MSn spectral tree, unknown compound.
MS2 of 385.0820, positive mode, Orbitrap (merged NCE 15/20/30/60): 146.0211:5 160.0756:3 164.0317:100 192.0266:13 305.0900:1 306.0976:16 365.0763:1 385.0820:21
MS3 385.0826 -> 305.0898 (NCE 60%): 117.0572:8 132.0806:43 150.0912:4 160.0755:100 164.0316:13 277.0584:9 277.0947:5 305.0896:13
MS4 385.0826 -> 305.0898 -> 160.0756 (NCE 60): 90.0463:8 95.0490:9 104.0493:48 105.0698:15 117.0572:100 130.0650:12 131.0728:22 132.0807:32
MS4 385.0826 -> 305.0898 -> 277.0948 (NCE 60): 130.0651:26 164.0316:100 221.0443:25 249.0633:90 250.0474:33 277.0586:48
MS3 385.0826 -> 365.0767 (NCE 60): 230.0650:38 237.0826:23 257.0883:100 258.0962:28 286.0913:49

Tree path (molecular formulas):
C17H16F3N2O3S+ -(CH4O2S)-> C16H12F3N2O+ -(C6H2F3N)-> C10H10NO+
C17H16F3N2O3S+ -(CH4O2S)-> C16H12F3N2O+ -(CO)-> C15H12F3N2+
C17H16F3N2O3S+ -(FH)-> C17H15F2N2O3S+
Question: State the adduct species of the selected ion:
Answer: [M+H]+
Question: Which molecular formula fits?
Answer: C17H15F3N2O3S
Question: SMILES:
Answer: CS(=O)(=O)c1ccc2c(c1)N(C(=O)c1ccc(C(F)(F)F)cn1)CCC2
